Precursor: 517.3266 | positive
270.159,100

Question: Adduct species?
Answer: [2M+Na]+
Question: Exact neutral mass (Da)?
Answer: 247.1685
Question: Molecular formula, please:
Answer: C14H21N3O
Question: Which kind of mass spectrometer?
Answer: Bruker timsTOF Pro 2
Question: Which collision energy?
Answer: 40 eV
Question: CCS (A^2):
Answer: 237.3
